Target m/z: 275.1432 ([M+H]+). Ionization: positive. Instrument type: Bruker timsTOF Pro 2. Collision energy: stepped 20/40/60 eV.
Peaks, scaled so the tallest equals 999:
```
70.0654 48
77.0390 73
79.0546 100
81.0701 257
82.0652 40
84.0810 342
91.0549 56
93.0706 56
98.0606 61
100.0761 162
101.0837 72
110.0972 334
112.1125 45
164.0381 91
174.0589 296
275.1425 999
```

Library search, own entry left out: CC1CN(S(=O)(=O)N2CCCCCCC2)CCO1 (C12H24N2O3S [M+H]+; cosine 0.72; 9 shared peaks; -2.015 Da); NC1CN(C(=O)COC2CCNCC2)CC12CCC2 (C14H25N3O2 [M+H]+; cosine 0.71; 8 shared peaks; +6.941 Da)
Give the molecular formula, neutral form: C12H22N2O3S
SMILES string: C1C2CCCC2CN1S(=O)(=O)N1CCOC(C)C1
